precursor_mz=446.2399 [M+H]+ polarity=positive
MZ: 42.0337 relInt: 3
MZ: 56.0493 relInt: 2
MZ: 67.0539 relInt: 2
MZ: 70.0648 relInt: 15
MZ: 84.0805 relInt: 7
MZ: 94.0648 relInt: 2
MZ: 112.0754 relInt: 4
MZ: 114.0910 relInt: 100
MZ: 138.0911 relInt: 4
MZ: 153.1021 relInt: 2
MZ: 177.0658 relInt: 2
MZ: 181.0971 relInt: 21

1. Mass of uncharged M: 445.2325
2. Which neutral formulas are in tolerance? C22H31N5O5 (+0.2 ppm), C21H37FN3O2PS (-0.4 ppm), C16H32N9O4P (+2.6 ppm), C27H34ClF2N (-4.9 ppm); 52 CHNOPSFCl formulas within 5 ppm
3. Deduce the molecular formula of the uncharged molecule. C22H31N5O5
4. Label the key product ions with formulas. 181.0971 C9H13N2O2+, 114.0910 C6H12NO+, 112.0754 C6H10NO+, 84.0805 C5H10N+, 70.0648 C4H8N+
5. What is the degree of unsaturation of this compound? 10
6. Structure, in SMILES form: COc1ccc(-c2noc(N3CCC(C(=O)NCCN4CCOCC4)CC3)n2)cc1OC
7. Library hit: 1-[3-(3,4-DIMETHOXYPHENYL)-1,2,4-OXADIAZOL-5-YL]-N-[2-(MORPHOLIN-4-YL)ETHYL]PIPERIDINE-4-CARBOXAMIDE
8. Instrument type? Orbitrap ID-X
9. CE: NCE 60
